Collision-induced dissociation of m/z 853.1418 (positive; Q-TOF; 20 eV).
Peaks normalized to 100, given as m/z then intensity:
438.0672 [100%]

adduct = [2M+Na]+
formula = C18H17N5O3S2
